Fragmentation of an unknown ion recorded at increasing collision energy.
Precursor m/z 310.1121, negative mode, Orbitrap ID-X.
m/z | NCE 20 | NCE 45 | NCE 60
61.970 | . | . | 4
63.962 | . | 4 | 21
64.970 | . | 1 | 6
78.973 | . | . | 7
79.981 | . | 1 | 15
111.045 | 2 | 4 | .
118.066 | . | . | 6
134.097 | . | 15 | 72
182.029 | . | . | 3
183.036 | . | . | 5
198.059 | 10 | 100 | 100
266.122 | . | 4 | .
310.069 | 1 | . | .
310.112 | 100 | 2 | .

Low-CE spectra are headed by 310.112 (C15H20NO4S-); high-CE spectra are headed by 198.059 (C9H12NO2S-).
{"adduct": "[M-H]-", "fragments": "198.059 C9H12NO2S-, 79.981 H2NO2S-, 63.962 O2S-", "formula": "C15H21NO4S", "smiles": "CC(C)c1ccc(S(=O)(=O)NC2CCC(C(=O)O)C2)cc1"}
